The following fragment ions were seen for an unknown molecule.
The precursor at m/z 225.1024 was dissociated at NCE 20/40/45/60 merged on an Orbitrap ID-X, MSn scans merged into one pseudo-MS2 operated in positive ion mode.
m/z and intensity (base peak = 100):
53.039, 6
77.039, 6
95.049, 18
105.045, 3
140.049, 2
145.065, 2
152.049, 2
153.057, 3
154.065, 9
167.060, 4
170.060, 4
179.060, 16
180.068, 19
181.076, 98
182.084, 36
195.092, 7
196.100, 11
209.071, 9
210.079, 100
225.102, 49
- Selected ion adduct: [M]+
- What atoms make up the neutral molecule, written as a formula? C14H13N2O+
- Identify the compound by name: 1-methoxy-5-methylphenazin-5-ium
- SMILES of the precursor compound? c1cccc2nc3c(OC)cccc3[n+](C)c12
